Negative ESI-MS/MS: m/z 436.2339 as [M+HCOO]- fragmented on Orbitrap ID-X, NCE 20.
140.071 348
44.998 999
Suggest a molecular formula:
C22H33NO5
Pathway, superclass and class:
Terpenoids > Sesquiterpenoids
What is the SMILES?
CC1(C)CCC(OC(=O)C(NC(C)=O)C(C)C)C2(C)C3=C(CCC12)C(=O)OC3
Common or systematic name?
Purpuride
